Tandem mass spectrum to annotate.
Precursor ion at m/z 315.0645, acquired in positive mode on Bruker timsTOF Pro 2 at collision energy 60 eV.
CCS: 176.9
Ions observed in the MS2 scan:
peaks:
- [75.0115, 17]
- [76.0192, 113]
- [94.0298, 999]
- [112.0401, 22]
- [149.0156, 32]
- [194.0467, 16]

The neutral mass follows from [M+H]+ as 315.0645 - 1.0073 = 314.0572 Da.
Elemental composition C15H11ClN4O2 (+0.5 ppm, RDBE 12), picked from 83 formulas within 10 ppm.
The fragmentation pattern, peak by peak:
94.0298 C5H4NO+, loss of C10H8ClN3O
76.0192 C5H2N+, loss of C10H10ClN3O2
Fragments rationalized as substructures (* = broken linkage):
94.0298 *c1cc(O)ccn1
76.0192 *c1ccnc(*)c1
Identity: N-[3-(3-chlorophenyl)-1H-pyrazol-5-yl]-4-hydroxypyridine-2-carboxamide, C15H11ClN4O2, structure O=C(Nc1cc(-c2cccc(Cl)c2)n[nH]1)c1cc(O)ccn1.
